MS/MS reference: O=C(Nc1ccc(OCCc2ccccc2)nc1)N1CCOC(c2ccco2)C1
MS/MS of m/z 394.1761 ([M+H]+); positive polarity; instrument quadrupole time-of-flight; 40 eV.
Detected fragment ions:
m/z: 77.040, 79.055, 103.055, 105.071, 137.035, 154.087
RelativeIntensity: 6, 6, 7, 100, 18, 5
ion: C6H5+, C6H7+, C8H7+, C8H9+, C6H5N2O2+, C8H12NO2+
Ion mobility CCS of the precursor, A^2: 197.4
